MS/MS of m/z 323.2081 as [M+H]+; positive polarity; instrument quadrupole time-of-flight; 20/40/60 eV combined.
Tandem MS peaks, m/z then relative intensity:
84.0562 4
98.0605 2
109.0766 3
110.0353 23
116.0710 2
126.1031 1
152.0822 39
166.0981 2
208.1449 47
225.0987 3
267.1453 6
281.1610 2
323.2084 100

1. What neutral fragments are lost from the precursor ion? C4H8 (butene) to 267.1453
2. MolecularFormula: C16H26N4O3
3. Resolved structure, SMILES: CC(C)Cn1ncc(NC(=O)NC2CC(C(=O)O)C2)c1C(C)C
4. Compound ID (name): (1r,3r)-3-({[1-(2-methylpropyl)-5-(propan-2-yl)-1H-pyrazol-4-yl]carbamoyl}amino)cyclobutane-1-carboxylic acid
